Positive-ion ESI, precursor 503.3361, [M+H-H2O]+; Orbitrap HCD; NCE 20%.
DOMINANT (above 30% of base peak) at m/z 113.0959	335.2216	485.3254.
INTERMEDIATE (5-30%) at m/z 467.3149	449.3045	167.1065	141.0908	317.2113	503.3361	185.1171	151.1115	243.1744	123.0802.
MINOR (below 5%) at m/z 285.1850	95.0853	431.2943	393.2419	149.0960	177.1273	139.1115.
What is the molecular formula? C30H48O7. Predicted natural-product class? Terpenoids / Triterpenoids. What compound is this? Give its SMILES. CC(C)(O)CCC(=O)C(C)(O)C1C(O)CC2(C)C3CC=C4C(CC(O)C(O)C4(C)C)C3(C)C(=O)CC12C. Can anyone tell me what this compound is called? Cucurbitacin IIb.
